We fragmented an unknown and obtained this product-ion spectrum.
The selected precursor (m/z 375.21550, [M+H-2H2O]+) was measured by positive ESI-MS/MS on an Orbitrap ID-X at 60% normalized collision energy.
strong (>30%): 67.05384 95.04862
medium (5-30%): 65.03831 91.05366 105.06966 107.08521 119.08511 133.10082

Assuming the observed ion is [M+H-2H2O]+, M is 375.21550 + 35.0139 = 410.2294 Da.
With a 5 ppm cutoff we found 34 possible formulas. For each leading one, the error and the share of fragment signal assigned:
C16H35N4O6P -0.2 ppm, 100%
C22H34O7 -2.7 ppm, 100%
C20H33F3O5 +3.3 ppm, 100%
C18H30N6O5 +3.9 ppm, 100%
Coverage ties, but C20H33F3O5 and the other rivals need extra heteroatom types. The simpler C22H34O7 is right (-2.7 ppm; RDBE 6).
Fragment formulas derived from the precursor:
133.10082 C10H13+, loss of C12H18O5
119.08511 C9H11+, loss of C13H20O5
105.06966 C8H9+, loss of C14H22O5
95.04862 C6H7O+, loss of C16H24O4
91.05366 C7H7+, loss of C15H24O5
67.05384 C5H7+, loss of C17H24O5
65.03831 C5H5+, loss of C17H26O5
Assign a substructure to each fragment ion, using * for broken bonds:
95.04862 *C(=O)CC(*)(C)C=C
67.05384 *CC(*)(C)C=C
65.03831 *CC(*)(C)C=C
Our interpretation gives Isoforskolin (C22H34O7): C=CC1(C)CC(=O)C2(O)C(C)(O1)C(O)C(OC(C)=O)C1C(C)(C)CCC(O)C12C
Natural-product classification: Terpenoids; Diterpenoids; Labdane diterpenoids
